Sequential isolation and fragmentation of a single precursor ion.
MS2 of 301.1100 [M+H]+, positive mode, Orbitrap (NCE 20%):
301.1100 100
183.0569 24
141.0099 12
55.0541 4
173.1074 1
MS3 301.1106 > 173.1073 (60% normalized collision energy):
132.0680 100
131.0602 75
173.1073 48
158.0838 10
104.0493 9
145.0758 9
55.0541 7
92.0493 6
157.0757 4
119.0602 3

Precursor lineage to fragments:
C17H18ClN2O+ -(C6H5ClO)-> C11H13N2+
FORMULA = C17H17ClN2O
SMILES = Clc1ccc(OCCCCn2cnc3ccccc32)cc1
